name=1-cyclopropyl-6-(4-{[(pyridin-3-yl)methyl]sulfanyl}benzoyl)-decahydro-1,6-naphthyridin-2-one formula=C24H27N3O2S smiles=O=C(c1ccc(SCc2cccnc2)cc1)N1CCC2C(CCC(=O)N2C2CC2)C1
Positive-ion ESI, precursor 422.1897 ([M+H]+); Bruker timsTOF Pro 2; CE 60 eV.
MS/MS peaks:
65.0388  3 C5H5+
92.0497  100 C6H6N+
108.0030  2 C6H4S+
135.9984  25
228.0487  29 C13H10NOS+
230.0468  2
